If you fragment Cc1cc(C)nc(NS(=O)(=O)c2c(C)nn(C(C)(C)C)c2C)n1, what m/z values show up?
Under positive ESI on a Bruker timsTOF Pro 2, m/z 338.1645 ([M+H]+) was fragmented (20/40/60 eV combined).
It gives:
mz,intensity,formula
338.1651,93,C15H24N5O2S+
284.0989,4,
282.1024,54,C11H16N5O2S+
186.0336,46,
159.0226,32,
153.1390,17,C9H17N2+
124.0873,38,C6H10N3+
122.0716,10,C6H8N3+
107.0607,8,C6H7N2+
97.0764,100,C5H9N2+
95.0606,19,C5H7N2+
81.0450,4,
CCS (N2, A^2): 184.1
